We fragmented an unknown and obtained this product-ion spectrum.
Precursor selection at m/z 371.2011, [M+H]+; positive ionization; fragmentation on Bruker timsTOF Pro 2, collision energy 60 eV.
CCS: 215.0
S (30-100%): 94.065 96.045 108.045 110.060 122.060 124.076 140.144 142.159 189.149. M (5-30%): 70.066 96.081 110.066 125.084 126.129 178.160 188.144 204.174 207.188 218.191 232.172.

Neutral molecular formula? C18H30N2O4S. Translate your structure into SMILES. CC(=O)N1CC2(C1)C(C(=O)N1CC(C)(C)CC(C)(C)C1)CCS2(=O)=O. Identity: 2-acetyl-8-(3,3,5,5-tetramethylpiperidine-1-carbonyl)-5lambda6-thia-2-azaspiro[3.4]octane-5,5-dione.
